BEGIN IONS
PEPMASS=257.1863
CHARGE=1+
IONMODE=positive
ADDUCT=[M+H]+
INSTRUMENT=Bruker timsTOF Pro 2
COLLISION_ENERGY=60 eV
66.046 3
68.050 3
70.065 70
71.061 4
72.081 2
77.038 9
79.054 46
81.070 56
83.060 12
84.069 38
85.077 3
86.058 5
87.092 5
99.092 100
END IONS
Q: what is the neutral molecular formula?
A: C13H24N2O3
Q: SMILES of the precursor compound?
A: CC(C)CCC(=O)N1CCN(CCC(=O)O)CC1
